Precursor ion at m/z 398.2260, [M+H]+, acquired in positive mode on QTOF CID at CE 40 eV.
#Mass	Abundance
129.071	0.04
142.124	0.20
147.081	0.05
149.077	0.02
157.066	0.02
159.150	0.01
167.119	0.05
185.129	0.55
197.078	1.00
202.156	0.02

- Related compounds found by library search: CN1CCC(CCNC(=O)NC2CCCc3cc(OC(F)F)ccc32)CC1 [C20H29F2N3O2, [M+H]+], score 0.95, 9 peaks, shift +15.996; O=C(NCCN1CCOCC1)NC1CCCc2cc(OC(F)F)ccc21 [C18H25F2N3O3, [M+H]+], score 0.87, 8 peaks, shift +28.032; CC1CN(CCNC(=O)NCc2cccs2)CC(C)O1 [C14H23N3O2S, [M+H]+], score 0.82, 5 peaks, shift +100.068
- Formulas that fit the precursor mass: C22H33ClFNO2 (+0.9 ppm), C20H29F2N3O3 (+2.6 ppm), C13H32FN9S2 (-4.8 ppm), C18H37FNO3PS (-7.2 ppm), C19H37Cl2NO3 (+9.2 ppm); 56 CHNOPSFCl formulas within 10 ppm
- Give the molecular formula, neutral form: C20H29F2N3O3
- Exercise: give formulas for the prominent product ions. 197.078 C11H11F2O+, 185.129 C9H17N2O2+, 142.124 C8H16NO+
- Which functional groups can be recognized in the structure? alcohol, tertiary amine, urea, benzene ring, piperidine
- Annotation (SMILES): O=C(NCC1CCN(CCO)CC1)NC1CCCc2cc(OC(F)F)ccc21
